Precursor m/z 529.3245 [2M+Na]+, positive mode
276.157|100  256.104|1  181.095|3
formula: C14H23NO3
instrument: Bruker timsTOF Pro 2
collision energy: 40 eV
ccs: 235.6
